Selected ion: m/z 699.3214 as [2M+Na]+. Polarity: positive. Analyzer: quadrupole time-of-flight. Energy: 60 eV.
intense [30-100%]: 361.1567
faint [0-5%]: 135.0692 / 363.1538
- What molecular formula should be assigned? C17H26N2O3S
- Canonical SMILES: c1cc(S(C)(=O)=O)ccc1C(C)N(C)CC1CCN(C(C)=O)C1
